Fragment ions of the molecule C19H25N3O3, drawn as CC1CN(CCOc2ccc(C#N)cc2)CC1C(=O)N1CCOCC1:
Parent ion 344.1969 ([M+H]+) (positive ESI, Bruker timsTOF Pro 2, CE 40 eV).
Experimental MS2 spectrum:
STRONG [> 30 %]: 83.0493 [C5H7O+] / 96.0811 [C6H10N+] / 139.0996 [C8H13NO+] / 229.1342 [C14H17N2O+] / 257.1288 [C15H17N2O2+]
MEDIUM [5–30 %]: 110.0967 [C7H12N+] / 111.1046 [C7H13N+] / 175.0869 [C10H11N2O+]
